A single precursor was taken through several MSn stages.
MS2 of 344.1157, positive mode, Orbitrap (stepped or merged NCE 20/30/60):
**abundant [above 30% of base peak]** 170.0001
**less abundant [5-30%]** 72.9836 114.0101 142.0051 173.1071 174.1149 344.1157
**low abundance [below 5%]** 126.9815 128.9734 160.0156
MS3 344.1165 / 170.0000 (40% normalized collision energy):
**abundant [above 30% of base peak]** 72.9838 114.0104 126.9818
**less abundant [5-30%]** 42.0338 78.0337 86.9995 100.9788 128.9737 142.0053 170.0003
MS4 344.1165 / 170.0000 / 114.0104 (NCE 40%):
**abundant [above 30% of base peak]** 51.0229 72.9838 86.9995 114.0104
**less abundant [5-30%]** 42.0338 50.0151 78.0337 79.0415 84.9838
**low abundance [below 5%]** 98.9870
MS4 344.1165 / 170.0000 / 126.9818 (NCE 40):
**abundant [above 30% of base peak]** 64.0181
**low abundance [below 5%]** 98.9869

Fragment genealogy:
C18H19ClN3O2+, minus C11H14N2 gives C7H5ClNO2+, minus C2O2 gives C5H5ClN+
C18H19ClN3O2+, minus C11H14N2 gives C7H5ClNO2+, minus C2H3O gives C5H2ClNO+
1. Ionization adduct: [M+H]+
2. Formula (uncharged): C18H18ClN3O2
3. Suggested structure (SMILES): COc1ncc(C(=O)N2CCN(C3CC3)c3ccccc32)cc1Cl
